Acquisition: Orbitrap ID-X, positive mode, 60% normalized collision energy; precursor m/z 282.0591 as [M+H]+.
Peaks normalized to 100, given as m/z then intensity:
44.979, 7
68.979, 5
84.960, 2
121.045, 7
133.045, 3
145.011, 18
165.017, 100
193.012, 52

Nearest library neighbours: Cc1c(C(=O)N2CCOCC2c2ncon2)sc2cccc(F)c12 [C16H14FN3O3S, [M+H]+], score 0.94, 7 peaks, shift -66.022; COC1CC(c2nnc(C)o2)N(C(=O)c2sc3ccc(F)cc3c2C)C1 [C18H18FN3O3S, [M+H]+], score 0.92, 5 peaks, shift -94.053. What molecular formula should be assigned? C13H12FNO3S. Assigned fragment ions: 193.012 C10H6FOS+; 165.017 C9H6FS+; 145.011 C9H5S+. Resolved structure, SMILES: Cc1c(C(=O)NC(C)C(=O)O)sc2ccc(F)cc12.
